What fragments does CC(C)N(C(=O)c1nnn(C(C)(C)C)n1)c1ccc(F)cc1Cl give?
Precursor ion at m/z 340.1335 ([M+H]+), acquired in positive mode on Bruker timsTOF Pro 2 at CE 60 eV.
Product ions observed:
95.0296 0.06
116.9910 0.32
122.0405 0.33
134.0285 0.21
141.9862 1.00
144.0022 0.54
150.0339 0.06
151.0423 0.08
151.0541 0.15
152.0388 0.05
156.0019 0.17
162.0229 0.05
168.9974 0.80
185.0041 0.16
186.0484 0.06
196.9935 0.05
